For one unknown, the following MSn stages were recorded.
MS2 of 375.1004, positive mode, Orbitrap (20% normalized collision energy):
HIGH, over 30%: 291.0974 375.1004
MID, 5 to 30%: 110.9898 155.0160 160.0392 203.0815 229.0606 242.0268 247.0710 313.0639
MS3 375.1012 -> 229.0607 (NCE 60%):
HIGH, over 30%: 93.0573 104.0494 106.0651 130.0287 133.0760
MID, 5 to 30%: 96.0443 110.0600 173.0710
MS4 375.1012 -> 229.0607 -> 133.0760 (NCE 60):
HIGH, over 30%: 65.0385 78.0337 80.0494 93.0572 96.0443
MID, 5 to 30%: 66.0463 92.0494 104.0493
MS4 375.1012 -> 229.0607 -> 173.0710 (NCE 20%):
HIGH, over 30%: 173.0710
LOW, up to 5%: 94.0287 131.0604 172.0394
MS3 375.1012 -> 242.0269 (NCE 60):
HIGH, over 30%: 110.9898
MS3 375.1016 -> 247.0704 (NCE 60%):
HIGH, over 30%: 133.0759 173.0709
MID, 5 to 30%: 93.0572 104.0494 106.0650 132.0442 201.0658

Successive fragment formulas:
C18H19N2O5S+ -(C6H10O2S)-> C12H9N2O3+ -(C4O3)-> C8H9N2+
C18H19N2O5S+ -(C6H10O2S)-> C12H9N2O3+ -(C2O2)-> C10H9N2O+
C18H19N2O5S+ -(C5H11NO3)-> C13H8NO2S+
C18H19N2O5S+ -(C6H8OS)-> C12H11N2O4+
The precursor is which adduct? [M+H]+. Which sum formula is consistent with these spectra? C18H18N2O5S. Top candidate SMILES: O=C(C1=C(O)C(=O)N(CCOCCO)C1c1ccccn1)c1cccs1.
